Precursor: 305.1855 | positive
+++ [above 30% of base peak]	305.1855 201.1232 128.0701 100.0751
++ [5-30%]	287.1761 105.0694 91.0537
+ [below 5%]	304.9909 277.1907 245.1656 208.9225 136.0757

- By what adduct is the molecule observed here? [M+H]+
- Elemental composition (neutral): C17H24N2O3
- MS2 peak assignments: 287.1761 C17H23N2O2+; 277.1907 C16H25N2O2+; 245.1656 C15H21N2O+; 128.0701 C6H10NO2+; 105.0694 C8H9+; 100.0751 C5H10NO+; 91.0537 C7H7+
- Which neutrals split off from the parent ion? H2O (water) to 287.1761; CO (carbon monoxide) to 277.1907
- Functional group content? amide; lactam; benzene ring; morpholine
- In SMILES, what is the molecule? CCN1CCOC(CC(=O)Nc2ccc(C(C)C)cc2)C1=O
- Record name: 2-(4-ethyl-3-oxo-2-morpholinyl)-N-(4-isopropylphenyl)acetamide
- MS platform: Orbitrap ID-X
- CE: NCE 20
